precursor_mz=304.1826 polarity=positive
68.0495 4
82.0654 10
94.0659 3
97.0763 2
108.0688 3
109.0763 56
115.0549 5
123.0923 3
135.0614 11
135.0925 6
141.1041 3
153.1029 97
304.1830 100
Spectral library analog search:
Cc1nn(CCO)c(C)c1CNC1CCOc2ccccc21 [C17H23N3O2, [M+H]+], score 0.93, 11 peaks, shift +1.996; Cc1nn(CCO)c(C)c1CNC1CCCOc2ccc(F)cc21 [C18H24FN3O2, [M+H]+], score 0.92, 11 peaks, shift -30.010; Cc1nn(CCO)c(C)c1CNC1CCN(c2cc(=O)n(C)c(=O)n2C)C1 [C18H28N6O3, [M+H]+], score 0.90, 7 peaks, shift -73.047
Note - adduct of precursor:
[M+H]+
Give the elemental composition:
C17H22FN3O
Annotate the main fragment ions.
153.1029 C8H13N2O+, 135.0614 C9H8F+, 109.0763 C6H9N2+, 68.0495 C4H6N+
Predicted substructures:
alcohol, secondary amine, benzene ring, pyrazole, aryl fluoride
Which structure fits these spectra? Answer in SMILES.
Cc1nn(CCO)c(C)c1CNC1CCc2c(F)cccc21
Name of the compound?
2-(4-{[(4-fluoro-2,3-dihydro-1H-inden-1-yl)amino]methyl}-3,5-dimethyl-1H-pyrazol-1-yl)ethan-1-ol
Which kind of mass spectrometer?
Bruker timsTOF Pro 2
Energy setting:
stepped 20/40/60 eV
Collision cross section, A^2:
170.4
